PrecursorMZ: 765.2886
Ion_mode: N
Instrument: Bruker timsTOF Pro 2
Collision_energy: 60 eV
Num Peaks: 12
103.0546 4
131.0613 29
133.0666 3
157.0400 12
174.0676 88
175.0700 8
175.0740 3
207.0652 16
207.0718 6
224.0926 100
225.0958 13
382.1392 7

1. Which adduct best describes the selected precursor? [2M-H]-
2. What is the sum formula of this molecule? C20H21N3O5
3. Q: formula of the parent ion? C40H41N6O10-
4. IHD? 12
5. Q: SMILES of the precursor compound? O=C(O)CC(NC(=O)Cc1n[nH]c2ccccc12)c1ccc(OC)c(OC)c1
